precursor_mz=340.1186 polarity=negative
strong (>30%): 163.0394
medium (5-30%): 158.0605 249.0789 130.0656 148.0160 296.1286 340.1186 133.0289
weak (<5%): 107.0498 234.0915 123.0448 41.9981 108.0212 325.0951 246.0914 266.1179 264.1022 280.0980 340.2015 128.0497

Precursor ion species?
[M-H]-
Candidate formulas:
C19H19NO5 (-1.3 ppm), C14H28ClNO2S2 (+2.6 ppm), C12H25ClN3O4P (-3.6 ppm), C12H16F5N5O (-4.8 ppm); 29 CHNOPSFCl formulas within 5 ppm
Elemental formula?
C19H19NO5
Note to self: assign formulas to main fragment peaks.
296.1286 C18H18NO3-; 163.0394 C9H7O3-; 158.0605 C10H8NO-; 148.0160 C8H4O3-; 133.0289 C8H5O2-; 130.0656 C9H8N-
Present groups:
carboxylic acid; amide; methoxy; benzene ring
Write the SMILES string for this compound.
COc1ccc(OC)c(C(=O)N2CCc3c(cccc3C(=O)O)C2)c1
Instrument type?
Orbitrap ID-X
CE:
NCE 30
